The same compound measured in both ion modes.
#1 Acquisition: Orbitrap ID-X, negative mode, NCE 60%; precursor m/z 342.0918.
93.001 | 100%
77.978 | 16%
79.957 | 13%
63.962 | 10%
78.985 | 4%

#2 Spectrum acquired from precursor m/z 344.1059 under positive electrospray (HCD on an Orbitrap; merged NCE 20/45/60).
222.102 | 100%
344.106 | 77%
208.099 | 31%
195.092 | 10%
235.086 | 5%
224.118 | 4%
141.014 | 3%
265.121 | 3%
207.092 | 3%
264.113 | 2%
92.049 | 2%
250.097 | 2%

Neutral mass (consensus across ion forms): 343.0991 from 342.0918 as [M-H]-, 343.0986 from 344.1059 as [M+H]+
{"formula": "C17H17N3O3S", "fragments": "from the [M+H]+ precursor, 235.086 C15H11N2O+, 224.118 C14H14N3+, 222.102 C14H12N3+, 195.092 C13H11N2+", "smiles": "CS(=O)(=O)CC(=O)NCc1ccc(-n2cnc3ccccc32)cc1"}
